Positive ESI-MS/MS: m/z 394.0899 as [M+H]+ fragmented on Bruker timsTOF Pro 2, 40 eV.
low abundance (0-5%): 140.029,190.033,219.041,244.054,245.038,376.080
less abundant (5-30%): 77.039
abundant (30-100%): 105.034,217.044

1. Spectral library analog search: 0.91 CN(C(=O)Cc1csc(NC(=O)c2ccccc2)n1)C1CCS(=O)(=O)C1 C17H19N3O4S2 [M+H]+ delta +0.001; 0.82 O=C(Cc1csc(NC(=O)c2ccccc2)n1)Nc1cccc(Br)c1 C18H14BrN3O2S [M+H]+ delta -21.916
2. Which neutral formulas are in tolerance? C11H25Cl2N5O2S2 (-0.1 ppm), C17H19N3O4S2 (+2.4 ppm), C12H21ClFNO10 (-3.0 ppm), C12H17F2N7O2S2 (-6.9 ppm), C19H15ClF3N3O (-7.5 ppm); 170 CHNOPSFCl formulas within 10 ppm
3. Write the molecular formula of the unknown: C17H19N3O4S2
4. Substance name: N-(4-{[(3-methyl-1,1-dioxo-1lambda6-thiolan-3-yl)carbamoyl]methyl}-1,3-thiazol-2-yl)benzamide
5. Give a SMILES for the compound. C(C(=O)NC1(C)CCS(=O)(=O)C1)c1csc(NC(=O)c2ccccc2)n1
